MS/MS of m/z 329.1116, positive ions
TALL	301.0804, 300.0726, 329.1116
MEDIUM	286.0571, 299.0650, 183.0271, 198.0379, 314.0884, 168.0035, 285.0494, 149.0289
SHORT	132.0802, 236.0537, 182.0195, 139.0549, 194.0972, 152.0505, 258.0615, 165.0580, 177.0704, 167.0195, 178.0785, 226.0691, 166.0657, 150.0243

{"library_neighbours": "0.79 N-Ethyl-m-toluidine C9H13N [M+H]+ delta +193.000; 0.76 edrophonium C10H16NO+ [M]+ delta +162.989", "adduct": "[M+H]+", "formula": "C18H17FN2OS", "fragments": "314.0884 C17H15FN2OS+, 301.0804 C16H14FN2OS+, 300.0726 C16H13FN2OS+, 299.0650 C16H12FN2OS+, 286.0571 C15H11FN2OS+", "name": "N-(3-ethyl-4-(3-fluoro-4-methoxyphenyl)-1,3-thiazol-2(3H)-ylidene)-N-phenylamine", "smiles": "CCn1c(-c2ccc(OC)c(F)c2)csc1=Nc1ccccc1", "instrument": "Orbitrap ID-X", "collision_energy": "NCE 45"}
